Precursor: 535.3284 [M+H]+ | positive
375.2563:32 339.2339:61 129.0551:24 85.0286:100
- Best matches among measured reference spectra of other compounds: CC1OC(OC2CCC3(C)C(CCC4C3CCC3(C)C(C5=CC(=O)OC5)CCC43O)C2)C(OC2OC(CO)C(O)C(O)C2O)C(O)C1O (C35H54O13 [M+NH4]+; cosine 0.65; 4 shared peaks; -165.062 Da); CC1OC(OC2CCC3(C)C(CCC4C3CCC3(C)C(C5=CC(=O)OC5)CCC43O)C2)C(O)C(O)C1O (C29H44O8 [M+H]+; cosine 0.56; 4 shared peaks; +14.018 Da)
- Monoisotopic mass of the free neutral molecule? 534.3193
- MolecularFormula: C30H46O8
- Annotated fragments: 375.2563 C23H35O4+, 339.2339 C23H31O2+, 129.0551 C6H9O3+, 85.0286 C4H5O2+
- Superclass/class: Steroid lactones
- Biosynthetic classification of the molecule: Terpenoids > Steroids
- Putative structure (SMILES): COC1C(O)C(C)OC(OC2CCC3(C)C(CCC4C3CCC3(C)C(C5=CC(=O)OC5)CCC43O)C2)C1O
- What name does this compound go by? Neriifolin
- Dominant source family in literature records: Apocynaceae
- Instrument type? Orbitrap ID-X
- Collision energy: NCE 15%
